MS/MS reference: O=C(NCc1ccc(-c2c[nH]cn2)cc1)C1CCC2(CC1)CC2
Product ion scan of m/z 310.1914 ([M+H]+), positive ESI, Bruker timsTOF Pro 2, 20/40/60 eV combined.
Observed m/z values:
+++ > 30 %: m/z 157.0770 [C10H9N2+]
++ 5–30 %: m/z 103.0548 [C8H7+]; 130.0658 [C9H8N+]; 145.0768 [C9H9N2+]; 310.1920 [C19H24N3O+]
Collision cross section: 195.4
